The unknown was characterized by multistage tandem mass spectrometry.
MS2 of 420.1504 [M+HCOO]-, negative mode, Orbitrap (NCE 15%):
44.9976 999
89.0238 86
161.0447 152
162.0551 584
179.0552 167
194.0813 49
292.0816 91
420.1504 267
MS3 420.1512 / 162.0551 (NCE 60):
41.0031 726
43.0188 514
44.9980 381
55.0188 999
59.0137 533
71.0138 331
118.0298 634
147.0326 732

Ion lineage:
C17H26NO11-, minus C8H18O9 gives C9H8NO2-
Predicted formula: C16H25NO9. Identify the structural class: Organooxygen compounds. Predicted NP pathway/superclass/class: Amino acids and Peptides > Amino acid glycosides. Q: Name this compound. Simmondsin. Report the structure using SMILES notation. C1(OC2CC(OC)C(OC)C(O)C2=CC#N)OC(CO)C(O)C(O)C1O. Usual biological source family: Simmondsiaceae.
